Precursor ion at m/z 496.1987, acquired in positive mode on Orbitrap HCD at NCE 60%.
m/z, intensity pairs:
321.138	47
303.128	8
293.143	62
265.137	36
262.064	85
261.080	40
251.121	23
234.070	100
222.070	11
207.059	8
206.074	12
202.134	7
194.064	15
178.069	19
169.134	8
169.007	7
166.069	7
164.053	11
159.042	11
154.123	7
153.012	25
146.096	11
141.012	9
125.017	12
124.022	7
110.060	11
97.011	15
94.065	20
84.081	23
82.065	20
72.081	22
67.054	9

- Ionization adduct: [M+H]+
- Elemental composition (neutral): C23H28F3N5O2S
- List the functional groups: amide, thioether, benzene ring, piperidine, trifluoromethyl
- Best-matching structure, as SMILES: CCCNC(=O)C1CCCN(c2ccc(SCC(=O)NCc3ccc(C(F)(F)F)cc3)nn2)C1
